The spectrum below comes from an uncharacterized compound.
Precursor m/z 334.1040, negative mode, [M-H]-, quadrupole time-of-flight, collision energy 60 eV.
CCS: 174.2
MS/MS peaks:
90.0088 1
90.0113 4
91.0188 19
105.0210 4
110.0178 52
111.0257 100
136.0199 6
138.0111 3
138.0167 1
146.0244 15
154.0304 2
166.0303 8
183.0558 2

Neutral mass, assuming [M-H]-: 334.1040 + 1.0073 = 335.1113 Da.
formula_candidates=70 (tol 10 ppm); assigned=C16H18FN3O2S; error=+2.7 ppm; rdbe=9
Fragment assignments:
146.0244 C8H4NO2-, loss of C8H13FN2S
136.0199 C7H3FNO-, loss of C9H14N2OS
111.0257 C6H4FO-, loss of C10H13N3OS
105.0210 C6H3NO-, loss of C10H14FN2OS
91.0188 C6H3O-, loss of C10H14FN3OS
Rough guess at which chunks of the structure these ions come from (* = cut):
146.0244 *CNC(=O)c1ccc(O)cc1*
136.0199 *NC(=O)c1ccc(*)cc1F
111.0257 *c1ccc(O)cc1F
91.0188 *c1ccc(O)cc1*
We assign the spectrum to 2-fluoro-4-hydroxy-N-{2-[2-(pyrrolidin-1-yl)-1,3-thiazol-4-yl]ethyl}benzamide, formula C16H18FN3O2S, SMILES O=C(NCCc1csc(N2CCCC2)n1)c1ccc(O)cc1F.
